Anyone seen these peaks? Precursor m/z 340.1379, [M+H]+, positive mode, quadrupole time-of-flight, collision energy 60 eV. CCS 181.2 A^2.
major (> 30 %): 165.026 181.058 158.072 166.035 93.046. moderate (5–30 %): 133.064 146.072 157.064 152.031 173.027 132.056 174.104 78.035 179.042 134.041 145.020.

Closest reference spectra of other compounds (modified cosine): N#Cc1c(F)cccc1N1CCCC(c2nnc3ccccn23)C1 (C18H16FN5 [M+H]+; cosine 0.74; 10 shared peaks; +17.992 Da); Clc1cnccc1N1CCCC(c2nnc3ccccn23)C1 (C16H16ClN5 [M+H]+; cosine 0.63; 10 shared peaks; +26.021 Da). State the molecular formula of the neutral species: C18H15F2N5. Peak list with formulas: 181.058 C9H7F2N2+, 165.026 C8H3F2N2+, 158.072 C9H8N3+. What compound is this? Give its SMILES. N#Cc1cc(F)c(N2CCCC(c3nnc4ccccn34)C2)c(F)c1.
